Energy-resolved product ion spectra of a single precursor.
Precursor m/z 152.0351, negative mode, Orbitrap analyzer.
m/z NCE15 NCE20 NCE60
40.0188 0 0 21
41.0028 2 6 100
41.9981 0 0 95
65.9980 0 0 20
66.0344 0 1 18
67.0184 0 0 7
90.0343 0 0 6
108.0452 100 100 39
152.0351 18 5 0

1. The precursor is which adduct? [M-H]-
2. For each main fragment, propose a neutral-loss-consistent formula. 108.0452 C6H6NO-, 66.0344 C4H4N-, 41.9981 CNO-
3. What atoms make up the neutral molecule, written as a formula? C7H7NO3
4. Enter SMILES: [nH]1cc(C(=O)O)c(C)cc1=O
